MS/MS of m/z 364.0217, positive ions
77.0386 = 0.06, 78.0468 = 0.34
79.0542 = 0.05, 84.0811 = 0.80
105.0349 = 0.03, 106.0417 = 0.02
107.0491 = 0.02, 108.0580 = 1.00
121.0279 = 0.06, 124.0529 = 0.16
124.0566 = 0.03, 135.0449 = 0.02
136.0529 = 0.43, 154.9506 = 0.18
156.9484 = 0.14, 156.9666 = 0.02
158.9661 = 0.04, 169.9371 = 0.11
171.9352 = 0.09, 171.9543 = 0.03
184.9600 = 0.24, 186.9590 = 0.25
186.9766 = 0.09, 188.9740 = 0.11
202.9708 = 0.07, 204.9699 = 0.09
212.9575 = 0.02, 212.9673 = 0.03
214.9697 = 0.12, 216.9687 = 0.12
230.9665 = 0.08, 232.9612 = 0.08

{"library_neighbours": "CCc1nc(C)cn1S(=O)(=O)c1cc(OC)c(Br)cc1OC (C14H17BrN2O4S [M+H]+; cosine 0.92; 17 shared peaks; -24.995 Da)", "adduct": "[M+H]+", "formula": "C13H18BrNO4S", "diagnostic_ions": "84.0811 = tetrahydropyridinium (piperidine type), 77.0386 = phenyl", "name": "1-(4-bromo-2,5-dimethoxybenzenesulfonyl)piperidine", "smiles": "COc1cc(S(=O)(=O)N2CCCCC2)c(OC)cc1Br", "instrument": "Bruker timsTOF Pro 2", "collision_energy": "40 eV", "ccs": "169.6"}
